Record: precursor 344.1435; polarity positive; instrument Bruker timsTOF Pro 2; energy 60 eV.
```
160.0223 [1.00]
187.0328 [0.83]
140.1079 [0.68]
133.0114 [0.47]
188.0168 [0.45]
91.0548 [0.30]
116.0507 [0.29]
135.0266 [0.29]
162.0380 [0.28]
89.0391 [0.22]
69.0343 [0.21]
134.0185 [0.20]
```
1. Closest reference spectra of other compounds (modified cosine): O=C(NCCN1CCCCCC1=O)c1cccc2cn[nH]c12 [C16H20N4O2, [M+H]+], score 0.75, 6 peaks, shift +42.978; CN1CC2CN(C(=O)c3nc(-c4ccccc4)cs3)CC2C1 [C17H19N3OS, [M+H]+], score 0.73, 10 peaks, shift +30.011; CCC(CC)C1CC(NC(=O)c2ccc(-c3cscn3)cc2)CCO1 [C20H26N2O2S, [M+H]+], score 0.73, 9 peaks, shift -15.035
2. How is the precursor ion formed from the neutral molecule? [M+H]+
3. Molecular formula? C18H21N3O2S
4. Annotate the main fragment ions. 188.0168 C10H6NOS+, 187.0328 C10H7N2S+, 162.0380 C9H8NS+, 160.0223 C9H6NS+, 140.1079 C8H14NO+, 69.0343 C4H5O+
5. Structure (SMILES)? n1c(-c2ccccc2)csc1C(=O)N1CCN(CC)C(=O)C1(C)C
